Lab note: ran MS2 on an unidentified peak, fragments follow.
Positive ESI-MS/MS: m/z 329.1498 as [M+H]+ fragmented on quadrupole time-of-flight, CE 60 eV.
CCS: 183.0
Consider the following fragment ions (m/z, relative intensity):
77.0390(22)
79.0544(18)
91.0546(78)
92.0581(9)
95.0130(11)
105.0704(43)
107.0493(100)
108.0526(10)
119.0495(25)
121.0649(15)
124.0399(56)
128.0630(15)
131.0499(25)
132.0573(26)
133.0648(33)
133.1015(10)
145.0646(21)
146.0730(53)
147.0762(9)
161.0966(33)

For [M+H]+ the neutral molecule weighs 329.1498 - 1.0073 = 328.1425.
Formula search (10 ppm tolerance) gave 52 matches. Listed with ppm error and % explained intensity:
C18H20N2O4 +0.7 ppm, 100%
C11H20N8O2S -1.4 ppm, 100%
C15H21FN2O5 -2.8 ppm, 100%
Coverage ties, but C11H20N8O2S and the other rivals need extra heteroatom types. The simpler C18H20N2O4 is right (+0.7 ppm; RDBE 10).
So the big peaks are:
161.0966 C11H13O+, loss of C7H8N2O3
146.0730 C10H10O+, loss of C8H11N2O3
133.0648 C9H9O+, loss of C9H12N2O3
132.0573 C9H8O+, loss of C9H13N2O3
124.0399 C6H6NO2+, loss of C12H15NO2
119.0495 C8H7O+, loss of C10H14N2O3
107.0493 C7H7O+, loss of C11H14N2O3
105.0704 C8H9+, loss of C10H12N2O4
91.0546 C7H7+, loss of C11H14N2O4; benzyl/tropylium
For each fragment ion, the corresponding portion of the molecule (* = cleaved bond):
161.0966 *C1CC(C)(C)Oc2ccccc21
133.0648 *c1ccccc1OC(*)(C)C
132.0573 *c1ccccc1OC(*)(C)C
124.0399 *c1ccoc1CC(N)=O
Confirmed: CC1(C)CC(NC(=O)c2ccoc2CC(N)=O)c2ccccc2O1 (C18H20N2O4).
Spatial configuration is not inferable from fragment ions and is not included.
